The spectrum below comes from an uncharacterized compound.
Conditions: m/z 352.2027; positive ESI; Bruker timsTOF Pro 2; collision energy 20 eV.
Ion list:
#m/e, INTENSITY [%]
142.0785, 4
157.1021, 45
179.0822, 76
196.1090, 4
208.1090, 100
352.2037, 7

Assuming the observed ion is [M+H]+, M is 352.2027 - 1.0073 = 351.1954 Da.
32 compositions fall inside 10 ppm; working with C21H25N3O2 (+2.1 ppm; RDBE 11).
Explaining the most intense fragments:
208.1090 C10H14N3O2+, loss of C11H12
196.1090 C9H14N3O2+, loss of C12H12
179.0822 C9H11N2O2+, loss of C12H15N
157.1021 C12H13+, loss of C9H13N3O2
142.0785 C11H10+, loss of C10H16N3O2
Interpreted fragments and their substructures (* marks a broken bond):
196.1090 *N(*)C(=O)c1n[nH]c2c1CC(C)OC2C
179.0822 *C(=O)c1n[nH]c2c1CC(C)OC2C
157.1021 *CC=C(CC*)c1cccc(C)c1
Record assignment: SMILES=C1(c2cccc(C)c2)=CCN(C(=O)c2n[nH]c3c2CC(C)OC3C)CC1; formula=C21H25N3O2
